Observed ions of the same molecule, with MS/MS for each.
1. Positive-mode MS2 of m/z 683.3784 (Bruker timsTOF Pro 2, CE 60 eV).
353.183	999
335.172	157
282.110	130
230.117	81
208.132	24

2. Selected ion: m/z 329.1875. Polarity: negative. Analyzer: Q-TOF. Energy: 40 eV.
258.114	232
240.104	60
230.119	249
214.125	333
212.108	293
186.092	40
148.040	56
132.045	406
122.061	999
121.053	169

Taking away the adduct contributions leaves 330.1946 from 683.3784 as [2M+Na]+; 330.1948 from 329.1875 as [M-H]-.
- Formula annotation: C19H26N2O3
- Can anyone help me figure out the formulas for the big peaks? from the [M-H]- precursor, 230.119 C14H16NO2-, 214.125 C14H16NO-, 212.108 C14H14NO-, 132.045 C8H6NO-, 122.061 C7H8NO-
- Structure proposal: Cc1ccc(O)c(NC(=O)C2CCCCC2C(=O)N2CCCC2)c1
- Compound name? N-(2-hydroxy-5-methylphenyl)-2-(pyrrolidine-1-carbonyl)cyclohexane-1-carboxamide
